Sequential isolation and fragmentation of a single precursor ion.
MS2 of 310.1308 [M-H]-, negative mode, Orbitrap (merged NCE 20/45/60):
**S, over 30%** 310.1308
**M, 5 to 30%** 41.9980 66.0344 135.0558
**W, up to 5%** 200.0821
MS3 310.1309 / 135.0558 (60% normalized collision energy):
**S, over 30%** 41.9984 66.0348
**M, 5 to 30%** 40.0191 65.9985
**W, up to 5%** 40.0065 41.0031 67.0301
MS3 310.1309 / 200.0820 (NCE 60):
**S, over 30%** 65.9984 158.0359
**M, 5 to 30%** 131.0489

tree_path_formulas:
C16H16N5O2-, minus C9H9N3O gives C7H7N2O-
FORMULA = C16H17N5O2
SMILES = O=C(Nc1cnc(CC2CC2)nc1)c1cc(=O)[nH]c(C2CC2)n1
